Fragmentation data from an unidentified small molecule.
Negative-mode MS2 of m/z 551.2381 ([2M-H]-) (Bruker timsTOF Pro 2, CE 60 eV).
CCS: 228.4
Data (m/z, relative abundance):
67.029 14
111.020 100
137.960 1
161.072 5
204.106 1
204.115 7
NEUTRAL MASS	276.1222
FORMULA	C13H16N4O3
NAME	1-{2-[(1,5-dimethyl-1H-pyrrol-2-yl)formamido]ethyl}-1H-imidazole-4-carboxylic acid
SMILES	Cc1ccc(C(=O)NCCn2cnc(C(=O)O)c2)n1C
